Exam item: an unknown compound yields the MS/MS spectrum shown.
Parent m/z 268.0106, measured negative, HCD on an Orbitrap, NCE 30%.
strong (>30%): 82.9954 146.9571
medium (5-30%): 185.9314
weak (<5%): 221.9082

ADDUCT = [M-H]-
FORMULA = C11H11NO3S2
SMILES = CN(c1ccc(O)cc1)S(=O)(=O)c1cccs1
NAME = N-(4-hydroxyphenyl)-N-methylthiophene-2-sulfonamide
